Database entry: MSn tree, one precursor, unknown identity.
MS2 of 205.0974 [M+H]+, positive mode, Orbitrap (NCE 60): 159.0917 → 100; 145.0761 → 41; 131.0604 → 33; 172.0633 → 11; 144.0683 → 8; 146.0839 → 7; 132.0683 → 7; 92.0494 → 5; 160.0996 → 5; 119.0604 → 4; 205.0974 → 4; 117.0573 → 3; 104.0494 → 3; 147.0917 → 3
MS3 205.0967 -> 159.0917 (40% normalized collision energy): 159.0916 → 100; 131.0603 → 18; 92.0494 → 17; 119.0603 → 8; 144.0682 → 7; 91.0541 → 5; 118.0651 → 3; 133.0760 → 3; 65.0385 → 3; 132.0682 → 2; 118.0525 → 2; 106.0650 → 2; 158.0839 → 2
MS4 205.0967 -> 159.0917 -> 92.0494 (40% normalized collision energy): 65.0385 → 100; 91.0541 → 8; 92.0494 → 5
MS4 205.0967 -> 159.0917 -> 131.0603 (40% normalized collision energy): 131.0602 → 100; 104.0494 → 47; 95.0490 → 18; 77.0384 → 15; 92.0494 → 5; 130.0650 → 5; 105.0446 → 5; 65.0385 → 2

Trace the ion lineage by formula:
C11H13N2O2+ -(CH2O2)-> C10H11N2+ -(C2H4)-> C8H7N2+
{"formula": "C11H12N2O2", "smiles": "CCc1nc2ccccc2n1CC(=O)O"}
